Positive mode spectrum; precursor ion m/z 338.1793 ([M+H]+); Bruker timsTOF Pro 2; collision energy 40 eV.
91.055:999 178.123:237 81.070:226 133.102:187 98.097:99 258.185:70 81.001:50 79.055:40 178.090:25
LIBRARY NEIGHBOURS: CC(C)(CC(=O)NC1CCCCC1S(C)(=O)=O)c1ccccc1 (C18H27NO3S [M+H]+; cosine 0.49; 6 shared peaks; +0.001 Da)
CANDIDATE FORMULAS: C8H23ClF3N9 (+0.9 ppm), C18H27NO3S (+2.5 ppm), C16H24FN5S (-4.8 ppm); 28 CHNOPSFCl formulas within 10 ppm
FORMULA: C18H27NO3S
FRAGMENTS: 258.185 C17H24NO+, 178.123 C11H16NO+, 133.102 C10H13+, 98.097 C6H12N+, 91.055 C7H7+, 81.070 C6H9+, 81.001 CH5O2S+, 79.055 C6H7+
SMILES: C1(NC(=O)C(CCC)c2ccccc2)CCCC(S(C)(=O)=O)C1
